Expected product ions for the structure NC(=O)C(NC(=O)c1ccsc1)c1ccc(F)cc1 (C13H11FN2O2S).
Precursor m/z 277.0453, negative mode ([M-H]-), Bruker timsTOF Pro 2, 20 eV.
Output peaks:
data = [(82.9963, 124, "C4H3S-"), (122.0417, 90, "C7H5FN-"), (150.0346, 63), (150.0370, 55, "C8H5FNO-"), (191.0329, 26), (234.0395, 1000, "C12H9FNOS-")]
CCS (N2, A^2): 161.2
